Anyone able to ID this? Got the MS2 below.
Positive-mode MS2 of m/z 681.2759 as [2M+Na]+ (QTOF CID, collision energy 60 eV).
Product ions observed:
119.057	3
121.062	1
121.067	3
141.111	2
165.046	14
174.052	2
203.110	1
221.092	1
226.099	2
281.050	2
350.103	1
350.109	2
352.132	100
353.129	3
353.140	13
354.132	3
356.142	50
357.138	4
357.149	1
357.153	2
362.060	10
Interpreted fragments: 352.132 C19H20FNNaO3+. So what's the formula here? C19H20FNO3. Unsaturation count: 10. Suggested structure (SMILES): c1cc(C2(NC(=O)c3ccccc3OC)CCOCC2)ccc1F.
